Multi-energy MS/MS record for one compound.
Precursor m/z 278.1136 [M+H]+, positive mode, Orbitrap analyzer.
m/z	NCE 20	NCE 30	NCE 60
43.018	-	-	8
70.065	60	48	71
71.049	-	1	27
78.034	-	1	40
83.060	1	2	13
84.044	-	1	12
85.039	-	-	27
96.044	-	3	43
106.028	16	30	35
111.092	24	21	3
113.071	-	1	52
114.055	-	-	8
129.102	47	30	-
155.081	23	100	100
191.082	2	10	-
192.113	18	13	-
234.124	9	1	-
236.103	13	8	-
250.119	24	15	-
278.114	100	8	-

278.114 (C13H16N3O4+) dominates at low energy and 155.081 (C7H11N2O2+) at high energy.
fragments	250.119 C12H16N3O3+; 236.103 C11H14N3O3+; 192.113 C10H14N3O+; 191.082 C10H11N2O2+; 155.081 C7H11N2O2+; 129.102 C6H13N2O+; 113.071 C5H9N2O+; 111.092 C6H11N2+
formula	C13H15N3O4
smiles	CC(=O)NC1CCN(C(=O)c2ccc(C(=O)O)nc2)C1
